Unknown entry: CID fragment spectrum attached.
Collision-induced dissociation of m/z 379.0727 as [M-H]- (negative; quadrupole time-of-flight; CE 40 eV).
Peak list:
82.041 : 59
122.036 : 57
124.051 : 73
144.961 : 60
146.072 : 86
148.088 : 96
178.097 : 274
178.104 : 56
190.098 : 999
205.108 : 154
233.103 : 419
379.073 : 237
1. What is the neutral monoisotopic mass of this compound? 380.0807
2. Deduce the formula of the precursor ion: C17H17Cl2N4O2-
3. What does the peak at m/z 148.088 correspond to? C8H10N3-
4. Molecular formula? C17H18Cl2N4O2
5. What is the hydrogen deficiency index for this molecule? 10
6. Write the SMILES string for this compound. O=C(C)Nc1c[nH]nc1C1CCCN(C(=O)c2cc(Cl)ccc2Cl)C1
